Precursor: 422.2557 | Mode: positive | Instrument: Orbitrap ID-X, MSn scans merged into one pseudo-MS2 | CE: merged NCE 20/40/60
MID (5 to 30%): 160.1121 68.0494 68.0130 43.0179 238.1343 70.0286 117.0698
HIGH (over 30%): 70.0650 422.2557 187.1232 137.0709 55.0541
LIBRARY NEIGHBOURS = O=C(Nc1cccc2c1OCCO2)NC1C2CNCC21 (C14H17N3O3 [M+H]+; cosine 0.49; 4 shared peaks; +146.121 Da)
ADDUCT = [M+H]+
CANDIDATE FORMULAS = C21H40FNO2S2 (-0.1 ppm), C16H33ClFN9O (+0.9 ppm), C21H32FN5O3 (-1.2 ppm), C24H31N5O2 (+1.5 ppm), C24H39NOS2 (+2.7 ppm); 25 CHNOPSFCl formulas within 5 ppm
FORMULA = C24H31N5O2
PRECURSOR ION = C24H32N5O2+
FRAGMENTS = 238.1343 C15H16N3+, 160.1121 C11H14N+, 70.0650 C4H8N+, 70.0286 C3H4NO+, 68.0494 C4H6N+, 68.0130 C3H2NO+, 55.0541 C4H7+, 43.0179 C2H3O+
SMILES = O=C(NCC1CC1)c1cc(N2CCC(O)C2)nc(N2CCCC(c3ccccc3)C2)n1
